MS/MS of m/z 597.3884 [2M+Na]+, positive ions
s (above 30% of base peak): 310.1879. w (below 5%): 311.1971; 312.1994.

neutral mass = 287.1998
formula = C17H25N3O
precursor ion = C34H50N6NaO2+
fragments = 310.1879 C17H25N3NaO+
instrument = Bruker timsTOF Pro 2
collision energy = 40 eV
ccs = 245.0
